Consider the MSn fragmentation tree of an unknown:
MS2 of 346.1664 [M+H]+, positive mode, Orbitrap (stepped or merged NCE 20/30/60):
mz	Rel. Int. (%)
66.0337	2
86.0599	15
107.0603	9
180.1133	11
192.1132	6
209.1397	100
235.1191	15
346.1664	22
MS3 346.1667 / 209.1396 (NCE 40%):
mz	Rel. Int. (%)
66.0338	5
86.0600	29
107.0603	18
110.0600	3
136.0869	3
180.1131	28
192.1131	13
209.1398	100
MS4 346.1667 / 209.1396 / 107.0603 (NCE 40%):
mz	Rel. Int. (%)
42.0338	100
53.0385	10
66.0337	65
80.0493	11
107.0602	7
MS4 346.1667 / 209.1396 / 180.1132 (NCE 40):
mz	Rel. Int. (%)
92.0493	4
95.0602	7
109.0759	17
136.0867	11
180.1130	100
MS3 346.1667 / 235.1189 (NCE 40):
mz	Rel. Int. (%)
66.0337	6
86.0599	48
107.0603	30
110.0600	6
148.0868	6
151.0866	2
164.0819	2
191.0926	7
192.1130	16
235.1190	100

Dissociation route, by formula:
C17H21FN5O2+, minus C7H4FNO gives C10H17N4O+, minus C4H10N2O gives C6H7N2+
C17H21FN5O2+, minus C7H4FNO gives C10H17N4O+, minus CH3N gives C9H14N3O+
C17H21FN5O2+, minus C6H6FN gives C11H15N4O2+
FORMULA	C17H20FN5O2
SMILES	Cc1cc(N2CCOCC2)nc(CNC(=O)Nc2ccccc2F)n1
